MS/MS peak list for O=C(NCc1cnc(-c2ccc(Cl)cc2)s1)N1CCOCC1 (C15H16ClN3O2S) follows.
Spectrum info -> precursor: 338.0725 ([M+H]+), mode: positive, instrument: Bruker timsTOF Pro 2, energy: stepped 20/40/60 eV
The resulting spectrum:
114.056 <2> C5H8NO2+
138.011 <4>
154.972 <3>
174.038 <13> C10H8NS+
195.999 <7> C9H7ClNS+
207.999 <15> C10H7ClNS+
209.007 <20>
251.005 <100> C11H8ClN2OS+
338.073 <57> C15H17ClN3O2S+
Collision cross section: 182.8
